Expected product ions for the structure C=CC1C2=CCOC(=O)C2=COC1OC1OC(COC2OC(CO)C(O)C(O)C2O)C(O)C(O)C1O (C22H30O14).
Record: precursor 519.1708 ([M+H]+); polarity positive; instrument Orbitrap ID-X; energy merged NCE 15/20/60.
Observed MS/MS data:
HIGH, >30%	195.0651
MID, 5-30%	91.0539 93.0696 103.0539 121.0645 149.0595 177.0546
LOW, <5%	85.0280 95.0488 105.0696 131.0489 357.1177
